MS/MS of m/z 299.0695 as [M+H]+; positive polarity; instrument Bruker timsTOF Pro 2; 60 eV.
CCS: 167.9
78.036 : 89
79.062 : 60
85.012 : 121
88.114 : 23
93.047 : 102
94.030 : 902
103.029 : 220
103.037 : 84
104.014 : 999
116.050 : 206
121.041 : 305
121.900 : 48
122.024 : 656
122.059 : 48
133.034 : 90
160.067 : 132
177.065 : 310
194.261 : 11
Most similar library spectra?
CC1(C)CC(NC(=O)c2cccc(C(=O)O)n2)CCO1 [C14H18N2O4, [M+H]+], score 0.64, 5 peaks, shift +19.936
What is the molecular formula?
C12H14N2O5S
Give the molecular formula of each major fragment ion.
177.065 C9H9N2O2+, 133.034 C5H9O2S+, 122.024 C6H4NO2+, 121.041 C6H5N2O+, 104.014 C6H2NO+, 103.029 C6H3N2+, 94.030 C5H4NO+, 85.012 C4H5S+
What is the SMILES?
CC1(NC(=O)c2cccc(C(=O)O)n2)CCS(=O)(=O)C1
